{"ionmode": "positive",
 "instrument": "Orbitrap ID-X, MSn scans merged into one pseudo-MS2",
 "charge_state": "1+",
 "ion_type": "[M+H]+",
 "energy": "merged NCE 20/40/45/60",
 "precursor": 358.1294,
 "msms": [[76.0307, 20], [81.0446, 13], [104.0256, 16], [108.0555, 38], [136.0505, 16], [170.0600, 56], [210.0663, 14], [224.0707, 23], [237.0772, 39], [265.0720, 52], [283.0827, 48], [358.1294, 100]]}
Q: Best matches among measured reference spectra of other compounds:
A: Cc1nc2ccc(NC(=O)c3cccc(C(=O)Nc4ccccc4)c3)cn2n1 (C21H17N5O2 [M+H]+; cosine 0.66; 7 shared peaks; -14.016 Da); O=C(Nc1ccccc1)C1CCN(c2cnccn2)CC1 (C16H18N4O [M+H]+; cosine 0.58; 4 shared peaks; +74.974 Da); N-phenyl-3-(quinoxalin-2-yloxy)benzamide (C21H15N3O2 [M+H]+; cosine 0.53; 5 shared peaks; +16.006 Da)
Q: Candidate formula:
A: C20H15N5O2
Q: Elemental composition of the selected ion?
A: C20H16N5O2+
Q: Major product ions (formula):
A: 265.0720 C14H9N4O2+, 237.0772 C13H9N4O+, 224.0707 C14H10NO2+, 104.0256 C7H4O+, 76.0307 C6H4+
Q: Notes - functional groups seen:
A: amide; benzene ring; pyridine
Q: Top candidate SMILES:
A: O=C(Nc1ccccc1)c1cccc(C(=O)Nc2ccc3nncn3c2)c1
